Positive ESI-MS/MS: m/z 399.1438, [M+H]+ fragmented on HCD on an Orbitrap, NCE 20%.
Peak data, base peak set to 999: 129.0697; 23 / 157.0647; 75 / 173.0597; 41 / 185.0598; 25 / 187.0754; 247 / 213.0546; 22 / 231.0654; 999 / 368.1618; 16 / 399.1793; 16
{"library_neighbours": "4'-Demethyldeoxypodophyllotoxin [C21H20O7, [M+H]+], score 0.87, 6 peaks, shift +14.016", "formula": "C22H22O7", "precursor_ion": "C22H23O7+", "fragments": "231.0654 C13H11O4+; 187.0754 C12H11O2+; 157.0647 C11H9O+", "np_class": "Shikimates and Phenylpropanoids; Lignans", "groups": "lactone; methoxy; benzene ring", "name": "Deoxypodophyllotoxin", "smiles": "O(C)c1cc(C2c3cc4c(cc3CC3COC(=O)C32)OCO4)cc(OC)c1OC", "reported_from": "Anthriscus sylvestris, Podophyllum peltatum, Sinopodophyllum hexandrum and 25 more"}
